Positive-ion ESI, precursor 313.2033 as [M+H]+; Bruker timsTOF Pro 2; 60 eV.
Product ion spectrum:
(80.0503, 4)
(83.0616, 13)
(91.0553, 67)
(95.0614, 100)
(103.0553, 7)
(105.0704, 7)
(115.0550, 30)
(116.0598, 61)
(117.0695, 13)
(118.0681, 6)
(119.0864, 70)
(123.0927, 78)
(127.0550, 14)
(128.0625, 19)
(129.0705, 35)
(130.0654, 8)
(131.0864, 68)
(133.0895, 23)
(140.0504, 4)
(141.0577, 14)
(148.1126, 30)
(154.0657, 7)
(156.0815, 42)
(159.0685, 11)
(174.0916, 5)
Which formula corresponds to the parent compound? C18H24N4O
Candidate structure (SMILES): Cc1cc(CC(C)NC(=O)N2CCc3c(C)cccc3C2)n[nH]1
